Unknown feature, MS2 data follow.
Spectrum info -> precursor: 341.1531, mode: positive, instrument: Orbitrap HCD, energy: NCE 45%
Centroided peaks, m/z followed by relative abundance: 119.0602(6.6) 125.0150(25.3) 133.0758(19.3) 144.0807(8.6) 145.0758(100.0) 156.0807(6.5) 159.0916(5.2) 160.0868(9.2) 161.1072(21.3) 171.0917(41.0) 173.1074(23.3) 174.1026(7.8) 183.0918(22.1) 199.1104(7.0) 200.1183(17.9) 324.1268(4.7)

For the [M+H]+ case the neutral comes to 341.1531 - 1.0073 = 340.1458 Da.
33 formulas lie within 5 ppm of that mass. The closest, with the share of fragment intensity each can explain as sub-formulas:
C19H21ClN4 +1.0 ppm, 100%
C15H22FN4O2P -1.8 ppm, 100%
C16H22ClFN4O -2.3 ppm, 93%
C17H20N6S -3.5 ppm, 92%
Result: C19H21ClN4 (+1.0 ppm, RDBE 11). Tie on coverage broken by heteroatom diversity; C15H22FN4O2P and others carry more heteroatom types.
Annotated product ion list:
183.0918 C12H11N2+, loss of C7H11ClN2
173.1074 C11H13N2+, loss of C8H9ClN2
171.0917 C11H11N2+, loss of C8H11ClN2
161.1072 C10H13N2+, loss of C9H9ClN2
145.0758 C9H9N2+, loss of C10H13ClN2
133.0758 C8H9N2+, loss of C11H13ClN2
125.0150 C7H6Cl+, loss of C12H16N4; chlorobenzyl
Explained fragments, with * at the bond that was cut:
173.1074 *c1ccccc1NC1(*)CCNCC1
171.0917 *c1ccccc1NC1(*)CCNCC1
125.0150 *Cc1cccc(Cl)c1
Hit: Liproxstatin-1, C19H21ClN4, Clc1cccc(CN=C2Nc3ccccc3NC23CCNCC3)c1
